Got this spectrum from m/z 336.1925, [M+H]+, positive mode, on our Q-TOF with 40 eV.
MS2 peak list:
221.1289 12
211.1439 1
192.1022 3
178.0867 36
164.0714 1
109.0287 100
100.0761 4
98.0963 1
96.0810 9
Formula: C17H25N3O4
Smiles: Cc1occc1C(=O)NC1CCN(CC(=O)N2CCOCC2)CC1
Name: 2-methyl-N-{1-[2-(morpholin-4-yl)-2-oxoethyl]piperidin-4-yl}furan-3-carboxamide
